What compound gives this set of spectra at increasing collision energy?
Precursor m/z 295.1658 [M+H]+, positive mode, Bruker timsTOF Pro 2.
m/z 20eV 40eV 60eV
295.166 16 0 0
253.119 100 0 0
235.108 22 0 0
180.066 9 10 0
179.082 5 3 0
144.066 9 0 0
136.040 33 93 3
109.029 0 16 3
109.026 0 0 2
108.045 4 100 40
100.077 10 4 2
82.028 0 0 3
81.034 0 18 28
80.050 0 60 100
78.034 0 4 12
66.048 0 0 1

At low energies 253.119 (C12H17N2O4+) dominates the spectrum; 80.050 (C5H6N+) does so at high energies.
1. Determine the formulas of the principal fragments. 253.119 C12H17N2O4+, 235.108 C12H15N2O3+, 136.040 C7H6NO2+, 109.029 C6H5O2+, 108.045 C6H6NO+, 100.077 C5H10NO+, 81.034 C5H5O+, 80.050 C5H6N+
2. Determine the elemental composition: C15H22N2O4
3. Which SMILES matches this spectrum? CC(C)OCC1CN(C(=O)c2ocnc2C2CC2)CCO1
